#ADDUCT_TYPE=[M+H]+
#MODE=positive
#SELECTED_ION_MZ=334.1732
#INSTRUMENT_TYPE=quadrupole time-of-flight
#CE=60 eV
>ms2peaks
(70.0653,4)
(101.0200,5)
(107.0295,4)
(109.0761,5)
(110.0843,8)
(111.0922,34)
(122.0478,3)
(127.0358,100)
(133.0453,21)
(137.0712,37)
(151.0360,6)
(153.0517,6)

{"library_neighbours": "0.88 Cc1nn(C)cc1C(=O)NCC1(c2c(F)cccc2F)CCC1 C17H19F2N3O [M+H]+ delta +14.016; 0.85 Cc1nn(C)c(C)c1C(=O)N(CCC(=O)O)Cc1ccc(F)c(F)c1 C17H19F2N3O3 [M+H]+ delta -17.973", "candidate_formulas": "C18H21F2N3O (+2.0 ppm), C11H24N7O3P (-5.7 ppm), C13H24FN5O2S (+7.4 ppm), C12H26ClF2N3O3 (+8.5 ppm); 33 CHNOPSFCl formulas within 10 ppm", "formula": "C18H21F2N3O", "smiles": "Cc1nn(C)c(C)c1C(=O)NCC1(c2c(F)cccc2F)CCC1"}
